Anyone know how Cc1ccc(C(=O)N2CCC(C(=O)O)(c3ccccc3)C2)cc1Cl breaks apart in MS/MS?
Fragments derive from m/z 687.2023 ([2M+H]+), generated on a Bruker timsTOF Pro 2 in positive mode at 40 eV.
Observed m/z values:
344.1051|1.000
190.0895|0.076
153.0120|0.079
146.0985|0.160
Ion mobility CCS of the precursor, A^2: 263.9
